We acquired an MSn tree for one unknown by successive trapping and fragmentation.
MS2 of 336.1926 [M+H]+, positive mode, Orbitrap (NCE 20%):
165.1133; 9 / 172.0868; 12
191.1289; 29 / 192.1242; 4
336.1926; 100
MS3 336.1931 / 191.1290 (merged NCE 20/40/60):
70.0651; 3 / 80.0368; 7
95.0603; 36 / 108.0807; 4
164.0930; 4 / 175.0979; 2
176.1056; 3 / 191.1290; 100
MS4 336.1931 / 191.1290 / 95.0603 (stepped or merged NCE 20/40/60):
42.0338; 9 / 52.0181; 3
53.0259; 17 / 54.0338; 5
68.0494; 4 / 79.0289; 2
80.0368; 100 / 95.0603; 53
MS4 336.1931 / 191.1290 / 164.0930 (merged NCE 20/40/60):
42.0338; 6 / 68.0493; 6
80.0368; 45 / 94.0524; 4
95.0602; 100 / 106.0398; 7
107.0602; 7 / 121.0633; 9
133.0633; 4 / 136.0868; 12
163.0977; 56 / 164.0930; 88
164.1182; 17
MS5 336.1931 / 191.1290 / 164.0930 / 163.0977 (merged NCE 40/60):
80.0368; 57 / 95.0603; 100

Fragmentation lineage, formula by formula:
C18H22N7+, minus C8H7N3 gives C10H15N4+
Q: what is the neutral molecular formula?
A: C18H21N7
Q: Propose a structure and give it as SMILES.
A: CN(C)c1cc(N2CCN(c3ncnc4ccccc34)CC2)ncn1
